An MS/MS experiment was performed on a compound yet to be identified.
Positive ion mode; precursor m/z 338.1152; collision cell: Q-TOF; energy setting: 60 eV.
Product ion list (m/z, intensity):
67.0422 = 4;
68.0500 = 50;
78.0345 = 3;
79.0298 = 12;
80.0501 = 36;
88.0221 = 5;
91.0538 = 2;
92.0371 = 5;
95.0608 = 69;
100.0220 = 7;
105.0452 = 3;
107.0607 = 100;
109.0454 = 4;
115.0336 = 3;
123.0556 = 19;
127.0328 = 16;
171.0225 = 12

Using [M+H]+, the arithmetic 338.1152 - 1.0073 gives 337.1079 Da for M.
We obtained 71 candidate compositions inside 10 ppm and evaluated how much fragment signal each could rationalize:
C12H17F2N3O6 -1.8 ppm, 99%
C13H18F3N3O2S +2.2 ppm, 100%
C11H15N9O2S +2.9 ppm, 99%
C15H19N3O4S -5.1 ppm, 99%
Preferred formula C13H18F3N3O2S -- +2.2 ppm, RDBE 5, strongest fragment support.
Fragment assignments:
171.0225 C6H7N2O2S+, loss of C7H12F3N
127.0328 C5H7N2S+, loss of C8H12F3NO2
107.0607 C6H7N2+, loss of C7H12F3NO2S
105.0452 C6H5N2+, loss of C7H14F3NO2S
95.0608 C5H7N2+, loss of C8H12F3NO2S
92.0371 C5H4N2+, loss of C8H15F3NO2S
Fragment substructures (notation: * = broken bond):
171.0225 *S(=O)(=O)c1cnc2n1CCC2
107.0607 *c1cnc2n1CCC2
105.0452 *c1cnc2n1CCC2
The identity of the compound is O=S(=O)(NC1(C(F)(F)F)CCCCC1)c1cnc2n1CCC2, formula C13H18F3N3O2S.
